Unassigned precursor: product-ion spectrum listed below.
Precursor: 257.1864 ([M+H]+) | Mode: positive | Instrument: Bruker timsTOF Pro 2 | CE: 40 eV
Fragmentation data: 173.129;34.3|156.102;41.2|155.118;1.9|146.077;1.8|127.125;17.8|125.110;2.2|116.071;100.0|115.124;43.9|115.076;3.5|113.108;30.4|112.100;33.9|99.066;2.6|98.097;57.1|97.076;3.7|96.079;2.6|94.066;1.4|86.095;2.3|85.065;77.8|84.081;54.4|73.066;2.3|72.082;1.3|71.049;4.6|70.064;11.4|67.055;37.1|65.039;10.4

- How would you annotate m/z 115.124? C6H15N2+
- Formula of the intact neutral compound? C13H24N2O3
- IHD? 3
- Detected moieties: amide; secondary amine; piperazine
- Structure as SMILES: CC1CN(C(=O)COCC2CCCO2)CC(C)N1
- So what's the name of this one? 1-(3,5-dimethylpiperazin-1-yl)-2-[(oxolan-2-yl)methoxy]ethan-1-one
